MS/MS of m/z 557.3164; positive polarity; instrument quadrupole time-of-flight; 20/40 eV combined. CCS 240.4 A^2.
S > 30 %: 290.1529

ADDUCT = [2M+Na]+
NEUTRAL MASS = 267.1635
FORMULA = C15H22FNO2
PRECURSOR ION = C30H44F2N2NaO4+
FRAGMENTS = 290.1529 C15H22FNNaO2+
